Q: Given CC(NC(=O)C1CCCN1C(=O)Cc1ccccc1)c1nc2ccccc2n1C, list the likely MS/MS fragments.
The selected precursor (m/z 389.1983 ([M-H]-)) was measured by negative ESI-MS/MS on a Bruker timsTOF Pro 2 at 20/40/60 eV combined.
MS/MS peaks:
271.158; 100 C15H19N4O-
131.062; 39 C8H7N2-
389.200; 7 C23H25N4O2-
139.087; 5 C7H11N2O-
Ion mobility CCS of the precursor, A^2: 196.9
